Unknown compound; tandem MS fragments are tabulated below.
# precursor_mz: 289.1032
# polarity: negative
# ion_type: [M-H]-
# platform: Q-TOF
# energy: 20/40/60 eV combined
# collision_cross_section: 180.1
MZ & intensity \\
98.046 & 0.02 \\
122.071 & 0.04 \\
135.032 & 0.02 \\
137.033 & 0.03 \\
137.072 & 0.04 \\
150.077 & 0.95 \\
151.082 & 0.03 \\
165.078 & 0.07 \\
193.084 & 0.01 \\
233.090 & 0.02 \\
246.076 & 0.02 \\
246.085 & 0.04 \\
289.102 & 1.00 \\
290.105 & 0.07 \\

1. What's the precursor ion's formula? C10H12F3N6O-
2. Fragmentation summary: 150.077 C6H8N5-, 137.072 C7H9N2O-
3. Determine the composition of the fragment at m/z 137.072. C7H9N2O-
4. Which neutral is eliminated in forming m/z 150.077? C4H4F3NO
5. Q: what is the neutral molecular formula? C10H13F3N6O
6. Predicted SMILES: c12nnnn1CC(C(=O)NCCC(F)(F)F)=C(C)N2C
